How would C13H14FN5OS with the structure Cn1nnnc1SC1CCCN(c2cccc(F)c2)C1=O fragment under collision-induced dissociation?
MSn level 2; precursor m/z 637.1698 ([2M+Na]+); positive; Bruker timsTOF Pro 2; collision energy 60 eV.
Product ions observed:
strong (>30%): 214.0641 [C11H10FNNaO+]
medium (5-30%): 246.0383
weak (<5%): 215.0625 219.0529
CCS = 233.9
